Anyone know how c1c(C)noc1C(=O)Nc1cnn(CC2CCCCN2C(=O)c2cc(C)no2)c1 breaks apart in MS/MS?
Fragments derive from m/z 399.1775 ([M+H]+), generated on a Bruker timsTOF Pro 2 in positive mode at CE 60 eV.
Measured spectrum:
82.029|100% (C4H4NO+)
126.092|87% (C7H12NO+)
98.097|68% (C6H12N+)
110.024|31% (C5H4NO2+)
207.113|24% (C11H15N2O2+)
70.066|11% (C4H8N+)
81.071|8% (C6H9+)
79.055|4% (C6H7+)
96.081|3% (C6H10N+)
96.045|2% (C5H6NO+)
CCS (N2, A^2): 204.3
